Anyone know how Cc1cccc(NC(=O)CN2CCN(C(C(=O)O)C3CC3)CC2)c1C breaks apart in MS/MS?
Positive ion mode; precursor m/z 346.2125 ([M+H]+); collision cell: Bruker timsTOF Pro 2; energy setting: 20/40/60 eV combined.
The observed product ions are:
83.0609 4
97.0767 7
98.0845 38
138.1159 3
151.1239 3
153.1396 5
197.1293 37
300.2078 22
346.2128 100
